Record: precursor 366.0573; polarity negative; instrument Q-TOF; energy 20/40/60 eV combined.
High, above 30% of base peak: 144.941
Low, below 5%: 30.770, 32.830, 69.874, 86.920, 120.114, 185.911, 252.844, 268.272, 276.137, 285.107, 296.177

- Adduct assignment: [M-H]-
- Formula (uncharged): C14H18BrN5O2
- Precursor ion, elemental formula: C14H17BrN5O2-
- SMILES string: CC1Cc2c(C(=O)NCCn3cc(Br)cn3)n[nH]c2C(C)O1
- Which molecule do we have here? rac-(5R,7S)-N-[2-(4-bromo-1H-pyrazol-1-yl)ethyl]-5,7-dimethyl-1H,4H,5H,7H-pyrano[3,4-c]pyrazole-3-carboxamide
